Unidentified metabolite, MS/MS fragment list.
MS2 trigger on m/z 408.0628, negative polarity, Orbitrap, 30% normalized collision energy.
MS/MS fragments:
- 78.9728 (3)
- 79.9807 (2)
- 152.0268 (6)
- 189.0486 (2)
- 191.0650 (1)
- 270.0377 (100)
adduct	[M-H]-
formula	C18H20ClN3O2S2
smiles	Cc1cc(-c2c(C)sc(C)c2S(=O)(=O)NCCc2ccc(Cl)cc2)n[nH]1
name	N-[2-(4-CHLOROPHENYL)ETHYL]-2,5-DIMETHYL-4-(3-METHYL-1H-PYRAZOL-5-YL)THIOPHENE-3-SULFONAMIDE
